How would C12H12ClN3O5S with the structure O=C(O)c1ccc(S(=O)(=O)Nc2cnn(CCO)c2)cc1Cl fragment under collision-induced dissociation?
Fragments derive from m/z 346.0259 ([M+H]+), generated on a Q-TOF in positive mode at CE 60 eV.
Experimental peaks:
> 69.0457|22 [C3H5N2+]
> 72.0457|8
> 81.0459|10 [C4H5N2+]
> 82.0404|8 [C3H4N3+]
> 96.0563|100 [C4H6N3+]
> 108.0558|9 [C5H6N3+]
> 137.9874|7
> 154.9903|6 [C5H3N2O2S+]
CCS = 180.3
